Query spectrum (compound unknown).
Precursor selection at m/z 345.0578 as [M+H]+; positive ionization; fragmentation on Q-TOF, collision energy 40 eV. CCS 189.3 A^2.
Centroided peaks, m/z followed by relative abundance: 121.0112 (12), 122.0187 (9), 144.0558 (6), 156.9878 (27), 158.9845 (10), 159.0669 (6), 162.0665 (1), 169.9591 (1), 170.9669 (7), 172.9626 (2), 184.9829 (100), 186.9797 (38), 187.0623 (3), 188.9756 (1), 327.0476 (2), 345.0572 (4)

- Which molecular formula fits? C16H13ClN4OS
- Canonical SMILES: c1ccc(NC(=O)c2cc(SC)ccc2Cl)cc1-c1nnc[nH]1
